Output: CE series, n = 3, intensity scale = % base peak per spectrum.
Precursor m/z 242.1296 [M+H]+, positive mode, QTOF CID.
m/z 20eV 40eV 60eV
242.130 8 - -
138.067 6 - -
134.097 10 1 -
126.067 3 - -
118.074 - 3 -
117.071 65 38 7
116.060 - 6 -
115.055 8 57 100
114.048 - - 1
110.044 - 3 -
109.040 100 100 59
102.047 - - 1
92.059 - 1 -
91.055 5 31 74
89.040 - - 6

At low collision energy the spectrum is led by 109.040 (C5H5N2O+); at high energy, 115.055 (C9H7+) takes over.
1. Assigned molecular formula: C14H15N3O
2. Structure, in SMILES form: Cc1cc(C(=O)NCC2Cc3ccccc32)[nH]n1
